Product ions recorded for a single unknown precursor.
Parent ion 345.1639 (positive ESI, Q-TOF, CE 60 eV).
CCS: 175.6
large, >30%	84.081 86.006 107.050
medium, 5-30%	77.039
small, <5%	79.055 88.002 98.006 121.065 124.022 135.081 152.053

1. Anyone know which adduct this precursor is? [M+H]+
2. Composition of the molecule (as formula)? C19H24N2O2S
3. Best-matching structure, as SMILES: CCOc1ccc(CCC(=O)N2CCCCC2c2nccs2)cc1
4. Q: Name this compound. 3-(4-ethoxyphenyl)-1-[2-(1,3-thiazol-2-yl)piperidin-1-yl]propan-1-one
